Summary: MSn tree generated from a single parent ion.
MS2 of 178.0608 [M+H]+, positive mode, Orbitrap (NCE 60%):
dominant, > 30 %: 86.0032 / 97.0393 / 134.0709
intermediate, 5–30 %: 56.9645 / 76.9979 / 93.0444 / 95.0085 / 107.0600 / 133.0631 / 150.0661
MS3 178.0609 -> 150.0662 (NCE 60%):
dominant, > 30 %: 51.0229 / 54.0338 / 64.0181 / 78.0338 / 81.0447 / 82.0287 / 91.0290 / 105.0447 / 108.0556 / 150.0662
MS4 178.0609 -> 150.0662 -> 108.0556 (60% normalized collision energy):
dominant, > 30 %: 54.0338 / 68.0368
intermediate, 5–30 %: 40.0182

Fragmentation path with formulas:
C8H8N3O2+ -(CO)-> C7H8N3O+ -(C2H2O)-> C5H6N3+
MolecularFormula: C8H7N3O2. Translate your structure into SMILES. Cc1nc2ncccn2c1C(=O)O.
